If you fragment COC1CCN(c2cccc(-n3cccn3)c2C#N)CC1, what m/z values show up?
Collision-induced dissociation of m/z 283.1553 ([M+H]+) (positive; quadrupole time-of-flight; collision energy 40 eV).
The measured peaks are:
143.0610 11 <C9H7N2+>, 170.0726 32 <C10H8N3+>, 195.0713 15, 196.0854 18, 197.0834 100 <C11H9N4+>, 209.0865 11, 223.0999 29 <C13H11N4+>
Collision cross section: 164.8
